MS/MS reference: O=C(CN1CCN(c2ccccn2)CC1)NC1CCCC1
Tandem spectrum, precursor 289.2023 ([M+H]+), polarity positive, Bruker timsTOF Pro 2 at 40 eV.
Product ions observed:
strong, over 30% | 121.076 [C7H9N2+], 147.092 [C9H11N2+]
medium, 5 to 30% | 176.119 [C10H14N3+], 78.034 [C5H4N+], 82.065 [C5H8N+], 119.060 [C7H7N2+], 95.061 [C5H7N2+]
weak, up to 5% | 145.076 [C9H9N2+], 72.045 [C3H6NO+], 132.068 [C8H8N2+], 94.065 [C6H8N+], 133.076 [C8H9N2+]
Collision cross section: 173.5
